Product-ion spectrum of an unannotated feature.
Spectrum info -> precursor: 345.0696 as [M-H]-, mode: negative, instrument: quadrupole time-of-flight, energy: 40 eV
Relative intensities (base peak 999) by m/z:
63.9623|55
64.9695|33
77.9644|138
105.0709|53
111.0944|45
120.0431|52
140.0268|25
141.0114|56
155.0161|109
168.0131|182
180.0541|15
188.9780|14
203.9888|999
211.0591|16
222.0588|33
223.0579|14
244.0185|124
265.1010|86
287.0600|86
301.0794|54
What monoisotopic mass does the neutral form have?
346.0754
PRECURSOR_FORMULA:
C14H18ClN2O4S-
Formula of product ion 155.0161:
C7H7O2S-
Formula:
C14H19ClN2O4S
Functional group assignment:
carboxylic acid, tertiary amine, sulfonamide, benzene ring, piperidine, aryl chloride
SMILES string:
Cc1cccc(Cl)c1S(=O)(=O)NC1CCN(CC(=O)O)CC1
Structure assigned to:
2-[4-(2-chloro-6-methylbenzenesulfonamido)piperidin-1-yl]acetic acid
